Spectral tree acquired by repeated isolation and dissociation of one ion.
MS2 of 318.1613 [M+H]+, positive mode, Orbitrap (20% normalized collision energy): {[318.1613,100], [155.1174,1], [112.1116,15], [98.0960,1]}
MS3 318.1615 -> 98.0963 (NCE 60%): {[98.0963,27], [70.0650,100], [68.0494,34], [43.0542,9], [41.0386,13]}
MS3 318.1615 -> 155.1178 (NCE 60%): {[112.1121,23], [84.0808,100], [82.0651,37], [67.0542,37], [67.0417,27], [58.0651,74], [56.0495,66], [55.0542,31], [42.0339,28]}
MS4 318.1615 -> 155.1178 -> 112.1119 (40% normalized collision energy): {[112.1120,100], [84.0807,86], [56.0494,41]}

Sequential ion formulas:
C17H21FN3O2+ -(C11H9FN2O2)-> C6H12N+
C17H21FN3O2+ -(C9H6FNO)-> C8H15N2O+ -(CHNO)-> C7H14N+
{"formula": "C17H20FN3O2", "smiles": "CCN1CCCC1CNC(=O)c1cc(-c2ccccc2F)on1"}
